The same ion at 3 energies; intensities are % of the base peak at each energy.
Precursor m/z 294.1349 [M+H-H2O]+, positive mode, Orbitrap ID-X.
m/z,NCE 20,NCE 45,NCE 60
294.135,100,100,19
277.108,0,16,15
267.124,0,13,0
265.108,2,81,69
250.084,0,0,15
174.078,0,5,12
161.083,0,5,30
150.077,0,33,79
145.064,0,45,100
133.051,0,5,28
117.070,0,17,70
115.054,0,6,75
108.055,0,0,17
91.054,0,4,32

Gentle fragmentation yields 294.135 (C16H16N5O+) as the main ion, while stronger fragmentation makes 145.064 (C10H9O+) the main ion.
Fragments: 277.108 C16H13N4O+, 267.124 C15H15N4O+, 265.108 C15H13N4O+, 250.084 C14H10N4O+, 174.078 C8H8N5+, 150.077 C6H8N5+, 145.064 C10H9O+, 133.051 C6H5N4+
Formula: C16H17N5O2
Smiles: C(O)(CNc1ncnc2c1ncn2C)c1ccc2c(c1)CCO2
